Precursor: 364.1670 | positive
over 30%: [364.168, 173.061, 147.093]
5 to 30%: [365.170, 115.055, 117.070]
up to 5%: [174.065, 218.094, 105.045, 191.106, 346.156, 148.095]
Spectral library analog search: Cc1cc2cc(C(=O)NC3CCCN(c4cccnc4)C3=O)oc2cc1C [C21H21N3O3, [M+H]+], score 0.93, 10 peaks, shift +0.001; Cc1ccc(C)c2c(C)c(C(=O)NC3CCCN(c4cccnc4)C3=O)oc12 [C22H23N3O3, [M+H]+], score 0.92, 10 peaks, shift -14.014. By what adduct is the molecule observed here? [M+H]+. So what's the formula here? C21H21N3O3. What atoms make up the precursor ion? C21H22N3O3+. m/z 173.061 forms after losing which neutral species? C10H13N3O. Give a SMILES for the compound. Cc1c(C(=O)NC2CCCN(c3cccnc3)C2=O)oc2c(C)cccc12. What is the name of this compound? 3,7-dimethyl-N-[2-oxo-1-(pyridin-3-yl)piperidin-3-yl]-1-benzofuran-2-carboxamide. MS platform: Bruker timsTOF Pro 2. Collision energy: stepped 20/40/60 eV. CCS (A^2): 197.3.
